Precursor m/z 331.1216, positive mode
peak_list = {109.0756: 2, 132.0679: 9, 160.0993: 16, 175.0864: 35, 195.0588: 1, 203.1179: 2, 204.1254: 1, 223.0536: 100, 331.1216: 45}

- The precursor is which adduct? [M+H]+
- Formulas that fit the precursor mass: C11H19ClN8S (+0.4 ppm), C14H20FN2O4P (-0.4 ppm), C15H20ClFN2O3 (-1.0 ppm), C16H18N4O2S (-2.2 ppm); 31 CHNOPSFCl formulas within 5 ppm
- Elemental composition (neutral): C16H18N4O2S
- SMILES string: Cc1nc2n(c(=O)c1C)C(CC(=O)NCc1ccccn1)CS2
- MS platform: Orbitrap ID-X
- Collision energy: NCE 20
